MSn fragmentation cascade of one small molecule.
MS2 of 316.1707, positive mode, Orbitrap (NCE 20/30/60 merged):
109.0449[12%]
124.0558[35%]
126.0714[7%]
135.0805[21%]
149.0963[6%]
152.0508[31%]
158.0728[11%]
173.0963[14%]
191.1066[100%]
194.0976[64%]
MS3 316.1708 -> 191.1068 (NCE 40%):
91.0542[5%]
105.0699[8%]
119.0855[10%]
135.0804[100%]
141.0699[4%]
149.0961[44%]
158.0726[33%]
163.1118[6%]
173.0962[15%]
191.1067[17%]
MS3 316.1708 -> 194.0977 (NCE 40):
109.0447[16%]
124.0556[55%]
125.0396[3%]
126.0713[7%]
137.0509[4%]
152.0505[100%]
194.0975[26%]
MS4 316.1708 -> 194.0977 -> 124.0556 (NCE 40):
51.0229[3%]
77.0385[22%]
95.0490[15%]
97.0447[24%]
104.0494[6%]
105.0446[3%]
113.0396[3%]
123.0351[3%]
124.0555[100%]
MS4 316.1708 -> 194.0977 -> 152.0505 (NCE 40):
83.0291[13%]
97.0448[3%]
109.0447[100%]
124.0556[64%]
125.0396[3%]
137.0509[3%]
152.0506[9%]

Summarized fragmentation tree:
C19H23FNO2+ -(C7H8FN)-> C12H15O2+
C19H23FNO2+ -(C8H10O)-> C11H13FNO+ -(C4H6O)-> C7H7FN+
C19H23FNO2+ -(C8H10O)-> C11H13FNO+ -(C3H6)-> C8H7FNO+
- Precursor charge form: [M+H]+
- What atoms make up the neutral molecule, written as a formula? C19H22FNO2
- Canonical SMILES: C(CCC(=O)Nc1cccc(F)c1C)c1ccc(OC)cc1C
